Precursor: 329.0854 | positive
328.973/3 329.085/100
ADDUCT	[M+H]+
NEUTRAL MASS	328.0783
FORMULA	C19H12N4S
INSTRUMENT	Orbitrap ID-X
COLLISION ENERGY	NCE 20
